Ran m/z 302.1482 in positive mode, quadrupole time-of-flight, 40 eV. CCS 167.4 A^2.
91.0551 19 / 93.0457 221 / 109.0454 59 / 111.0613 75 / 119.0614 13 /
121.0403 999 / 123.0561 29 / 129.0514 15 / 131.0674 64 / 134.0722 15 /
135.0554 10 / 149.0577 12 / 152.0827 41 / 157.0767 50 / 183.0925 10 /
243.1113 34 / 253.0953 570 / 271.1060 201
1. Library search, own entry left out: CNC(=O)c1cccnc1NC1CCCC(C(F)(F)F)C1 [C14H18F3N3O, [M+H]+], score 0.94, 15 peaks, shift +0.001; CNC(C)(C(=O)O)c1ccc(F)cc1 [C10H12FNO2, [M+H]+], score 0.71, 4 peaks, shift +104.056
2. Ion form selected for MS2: [M+H]+
3. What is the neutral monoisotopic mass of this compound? 301.1402
4. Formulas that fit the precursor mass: C9H16FN9O2 (-0.6 ppm), C9H24FN5OS2 (+1.0 ppm), C14H18F3N3O (+2.4 ppm), C12H15N9O (+3.2 ppm), C11H25ClFN3OS (+6.1 ppm); 30 CHNOPSFCl formulas within 10 ppm
5. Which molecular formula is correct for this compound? C14H18F3N3O
6. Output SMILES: CNC(=O)c1cccnc1NC1CCC(C(F)(F)F)CC1
